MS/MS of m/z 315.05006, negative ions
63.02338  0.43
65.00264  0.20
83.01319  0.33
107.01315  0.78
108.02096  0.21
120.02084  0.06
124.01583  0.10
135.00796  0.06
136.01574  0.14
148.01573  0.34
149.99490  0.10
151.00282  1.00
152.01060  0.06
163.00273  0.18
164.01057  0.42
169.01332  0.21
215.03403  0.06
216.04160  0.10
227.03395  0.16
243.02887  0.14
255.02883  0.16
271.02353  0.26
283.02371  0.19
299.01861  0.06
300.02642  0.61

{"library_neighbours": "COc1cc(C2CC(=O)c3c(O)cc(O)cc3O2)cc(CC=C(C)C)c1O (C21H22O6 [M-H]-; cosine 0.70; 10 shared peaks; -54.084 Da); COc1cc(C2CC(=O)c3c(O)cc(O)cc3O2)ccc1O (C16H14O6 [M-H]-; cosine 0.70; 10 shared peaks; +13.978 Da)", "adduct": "[M-H]-", "formula": "C16H12O7", "precursor_ion": "C16H11O7-", "fragments": "300.02642 C15H8O7-, 271.02353 C14H7O6-, 164.01057 C8H4O4-, 151.00282 C7H3O4-, 148.01573 C8H4O3-, 108.02096 C6H4O2-, 107.01315 C6H3O2-, 63.02338 C5H3-", "class": "Phenylpropanoids and polyketides / Flavonoids", "name": "Tamarixetin", "smiles": "COc1ccc(-c2oc3cc(O)cc(O)c3c(=O)c2O)cc1O", "reported_from": "Ginkgo biloba, Chromolaena odorata, Tamarix senegalensis, Tamarix nilotica, among others", "instrument": "Orbitrap ID-X", "collision_energy": "NCE 60"}
